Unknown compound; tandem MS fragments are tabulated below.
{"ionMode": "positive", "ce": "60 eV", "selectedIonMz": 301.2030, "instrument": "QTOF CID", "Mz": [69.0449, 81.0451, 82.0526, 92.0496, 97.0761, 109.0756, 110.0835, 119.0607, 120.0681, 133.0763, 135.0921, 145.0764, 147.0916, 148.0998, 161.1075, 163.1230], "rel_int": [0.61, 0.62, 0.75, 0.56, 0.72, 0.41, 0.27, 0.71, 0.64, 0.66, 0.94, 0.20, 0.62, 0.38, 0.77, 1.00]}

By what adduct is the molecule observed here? [M+H]+
Which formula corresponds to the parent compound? C17H24N4O
Q: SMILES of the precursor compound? CCn1ccnc1C(NCc1cccnc1)C1CCOCC1
